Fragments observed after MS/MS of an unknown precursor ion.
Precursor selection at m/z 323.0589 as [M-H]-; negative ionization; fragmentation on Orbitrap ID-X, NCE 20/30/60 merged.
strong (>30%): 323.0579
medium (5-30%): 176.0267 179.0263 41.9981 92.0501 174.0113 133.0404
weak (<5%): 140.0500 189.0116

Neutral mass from [M-H]-: 323.0589 + 1.0073 = 324.0662 Da.
Formula: C18H13ClN2O2, -1.2 ppm, RDBE 13 (one of 42 candidates at 5 ppm).
Breaking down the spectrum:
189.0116 C11H6ClO-, loss of C7H6N2O
176.0267 C10H7ClN-, loss of C8H5NO2
174.0113 C10H5ClN-, loss of C8H7NO2
140.0500 C10H6N-, loss of C8H6ClNO2
133.0404 C7H5N2O-, loss of C11H7ClO
92.0501 C6H6N-, loss of C12H6ClNO2
41.9981 CNO-, loss of C17H12ClNO; cyanate
It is CPYPP, C18H13ClN2O2; SMILES string O=C1NN(c2ccccc2)C(=O)C1=CC=Cc1ccccc1Cl.
